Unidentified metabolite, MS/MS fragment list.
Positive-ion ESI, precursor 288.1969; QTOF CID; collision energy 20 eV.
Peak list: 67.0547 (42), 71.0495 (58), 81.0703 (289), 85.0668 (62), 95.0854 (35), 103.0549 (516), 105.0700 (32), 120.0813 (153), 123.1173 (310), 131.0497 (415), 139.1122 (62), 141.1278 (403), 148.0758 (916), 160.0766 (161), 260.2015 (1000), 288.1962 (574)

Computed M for [M+H-CH3OH]+: 288.1969 + 31.0189 = 319.2158
Of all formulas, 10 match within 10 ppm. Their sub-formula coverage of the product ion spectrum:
C16H30FNO4 -0.2 ppm, 49%
C19H29NO3 +3.4 ppm, 99%
C14H30ClN5O +6.1 ppm, 28%
C13H30N5O2P +6.7 ppm, 54%
C12H26FN7O2 +8.3 ppm, 54%
Consensus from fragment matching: C19H29NO3 (+3.4 ppm error, RDBE 6).
Going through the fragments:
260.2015 C17H26NO+, loss of carbon monoxide (CO)
160.0766 C10H10NO+, loss of C8H16O
148.0758 C9H10NO+, loss of C9H16O
141.1278 C9H17O+, loss of C9H9NO
131.0497 C9H7O+, loss of C9H19NO
123.1173 C9H15+, loss of C9H11NO2
120.0813 C8H10N+, loss of C10H16O2
103.0549 C8H7+, loss of C10H19NO2
81.0703 C6H9+, loss of C12H17NO2
Fragment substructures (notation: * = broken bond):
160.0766 *CNC(=O)C(*)(C)c1ccccc1
148.0758 *NC(=O)C(*)(C)c1ccccc1
141.1278 *CC1CCCOC1C(C)C
131.0497 *C(=O)C(*)(C)c1ccccc1
The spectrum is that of 2-methoxy-2-phenyl-N-{[2-(propan-2-yl)oxan-3-yl]methyl}propanamide, C19H29NO3, SMILES COC(C)(C(=O)NCC1CCCOC1C(C)C)c1ccccc1.
Note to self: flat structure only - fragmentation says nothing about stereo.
